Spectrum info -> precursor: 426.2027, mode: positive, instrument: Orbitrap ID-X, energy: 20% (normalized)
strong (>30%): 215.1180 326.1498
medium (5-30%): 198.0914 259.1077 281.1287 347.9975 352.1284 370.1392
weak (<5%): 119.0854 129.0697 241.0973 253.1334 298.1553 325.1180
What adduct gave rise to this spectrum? [M+H]+
Monoisotopic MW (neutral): 425.1951
Which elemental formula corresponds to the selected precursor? C23H28N3O5+
Product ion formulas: 370.1392 C19H20N3O5+; 326.1498 C18H20N3O3+; 259.1077 C14H15N2O3+; 215.1180 C13H15N2O+; 198.0914 C13H12NO+
What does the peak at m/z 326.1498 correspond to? C18H20N3O3+
Which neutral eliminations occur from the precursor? C4H8 (butene) to 370.1392; C5H8O2 (C5H8O2 (Boc group as isobutene + CO2)) to 326.1498
Anyone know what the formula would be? C23H27N3O5
Rings/DBs: 12
What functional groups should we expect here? lactam, imide, carbamate, benzene ring, alkyne
Give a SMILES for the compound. CC(C)(C)OC(=O)NCCCC#Cc1cccc2c1CN(C1CCC(=O)NC1=O)C2=O
